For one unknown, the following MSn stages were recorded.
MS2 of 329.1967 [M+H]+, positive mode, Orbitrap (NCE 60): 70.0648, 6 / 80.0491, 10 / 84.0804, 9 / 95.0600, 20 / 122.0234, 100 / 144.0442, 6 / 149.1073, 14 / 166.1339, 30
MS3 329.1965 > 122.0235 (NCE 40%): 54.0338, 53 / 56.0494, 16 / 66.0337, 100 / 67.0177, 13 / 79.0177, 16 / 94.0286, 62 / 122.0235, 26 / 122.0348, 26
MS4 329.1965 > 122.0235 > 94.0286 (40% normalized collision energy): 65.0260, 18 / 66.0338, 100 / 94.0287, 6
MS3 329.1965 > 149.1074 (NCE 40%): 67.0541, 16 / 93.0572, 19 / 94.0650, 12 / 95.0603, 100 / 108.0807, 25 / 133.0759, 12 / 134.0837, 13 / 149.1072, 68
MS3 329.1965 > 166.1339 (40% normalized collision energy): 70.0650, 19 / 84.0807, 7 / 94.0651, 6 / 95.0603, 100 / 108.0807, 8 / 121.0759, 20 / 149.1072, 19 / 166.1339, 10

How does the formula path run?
C18H25N4O2+ -(C12H21N3)-> C6H4NO2+ -(CO)-> C5H4NO+
C18H25N4O2+ -(C9H12N2O2)-> C9H13N2+
C18H25N4O2+ -(C9H9NO2)-> C9H16N3+
Formula	C18H24N4O2
Smiles	CC(C)Oc1ccc(C(=O)N2CCCC(c3cnn(C)c3)C2)cn1
